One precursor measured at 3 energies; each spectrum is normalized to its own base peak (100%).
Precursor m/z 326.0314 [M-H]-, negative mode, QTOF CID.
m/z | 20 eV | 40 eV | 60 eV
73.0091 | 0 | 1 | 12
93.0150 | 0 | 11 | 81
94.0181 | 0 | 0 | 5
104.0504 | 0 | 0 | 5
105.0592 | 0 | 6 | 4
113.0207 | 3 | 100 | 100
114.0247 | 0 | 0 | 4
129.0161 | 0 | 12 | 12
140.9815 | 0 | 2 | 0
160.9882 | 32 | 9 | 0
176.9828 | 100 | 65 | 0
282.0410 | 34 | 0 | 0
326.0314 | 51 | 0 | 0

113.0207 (C6H3F2-) becomes the base peak at high energy, while 176.9828 (C6H3F2O2S-) holds that role at low energy.
FORMULA: C14H11F2NO4S
NAME: 4-(N-methyl-3,5-difluorobenzenesulfonamido)benzoic acid
SMILES: CN(c1ccc(C(=O)O)cc1)S(=O)(=O)c1cc(F)cc(F)c1
